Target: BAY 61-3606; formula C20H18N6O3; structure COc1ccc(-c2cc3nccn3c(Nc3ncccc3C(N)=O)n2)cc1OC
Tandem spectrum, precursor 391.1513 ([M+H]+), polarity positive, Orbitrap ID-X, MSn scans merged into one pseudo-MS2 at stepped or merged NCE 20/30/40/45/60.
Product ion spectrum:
65.0385 271
149.0232 444
213.0661 567
229.0974 644
238.0726 504
358.0934 438
374.1253 424
391.1528 999
